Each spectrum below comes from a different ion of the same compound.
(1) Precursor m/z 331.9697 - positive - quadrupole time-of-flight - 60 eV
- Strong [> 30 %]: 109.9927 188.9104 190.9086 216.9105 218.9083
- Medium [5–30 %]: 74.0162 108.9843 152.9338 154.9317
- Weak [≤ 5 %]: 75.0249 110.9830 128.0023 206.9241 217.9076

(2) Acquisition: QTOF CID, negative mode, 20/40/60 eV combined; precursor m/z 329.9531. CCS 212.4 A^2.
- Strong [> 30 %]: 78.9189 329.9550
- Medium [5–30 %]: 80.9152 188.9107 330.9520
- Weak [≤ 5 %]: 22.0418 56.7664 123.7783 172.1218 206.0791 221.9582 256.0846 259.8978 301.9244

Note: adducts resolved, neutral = 330.9624 from 331.9697 as [M+H]+; 330.9604 from 329.9531 as [M-H]-.
{"formula": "C12H11BrClNO3", "fragments": "from the [M-H]- precursor, 301.9244 C10H6BrClNO3-; 221.9582 C9H5BrNO-; 188.9107 C6H3BrCl-; 78.9189 Br-", "smiles": "O=C(NC1(C(=O)O)CCC1)c1cc(Br)ccc1Cl"}
